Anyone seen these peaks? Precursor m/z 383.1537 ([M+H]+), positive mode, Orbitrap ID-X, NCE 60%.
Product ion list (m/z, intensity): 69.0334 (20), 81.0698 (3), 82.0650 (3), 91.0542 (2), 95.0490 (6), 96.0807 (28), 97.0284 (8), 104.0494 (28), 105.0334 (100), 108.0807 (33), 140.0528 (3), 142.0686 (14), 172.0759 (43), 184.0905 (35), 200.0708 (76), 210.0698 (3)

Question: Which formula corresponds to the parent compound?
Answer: C20H22N4O2S
Question: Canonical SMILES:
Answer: Cc1oc(-c2ccccc2)nc1CC(=O)Nc1ncc(C2CCNCC2)s1
Question: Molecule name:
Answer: 2-(5-methyl-2-phenyl-1,3-oxazol-4-yl)-N-[5-(piperidin-4-yl)-1,3-thiazol-2-yl]acetamide
